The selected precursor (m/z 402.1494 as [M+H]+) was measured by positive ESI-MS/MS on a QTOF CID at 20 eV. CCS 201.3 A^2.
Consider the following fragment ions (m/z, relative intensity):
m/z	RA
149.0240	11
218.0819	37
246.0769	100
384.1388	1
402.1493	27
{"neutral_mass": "401.1409", "precursor_ion": "C20H24N3O4S+", "formula": "C20H23N3O4S", "rdbe": "11", "smiles": "CC(C)(C)c1csc(NC(=O)C2CCCN2C(=O)c2ccc3c(c2)OCO3)n1"}
